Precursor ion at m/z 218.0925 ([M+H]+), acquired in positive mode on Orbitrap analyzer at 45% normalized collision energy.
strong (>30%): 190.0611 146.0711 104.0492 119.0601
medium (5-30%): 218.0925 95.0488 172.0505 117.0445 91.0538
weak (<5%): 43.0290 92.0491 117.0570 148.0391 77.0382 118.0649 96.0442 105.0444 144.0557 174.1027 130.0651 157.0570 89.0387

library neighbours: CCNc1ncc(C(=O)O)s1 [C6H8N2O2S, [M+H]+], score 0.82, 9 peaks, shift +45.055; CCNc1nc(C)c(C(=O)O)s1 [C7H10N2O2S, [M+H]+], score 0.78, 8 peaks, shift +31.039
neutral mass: 217.0851
formula: C11H11N3O2
smiles: CCn1cnnc1-c1ccc(C(=O)O)cc1
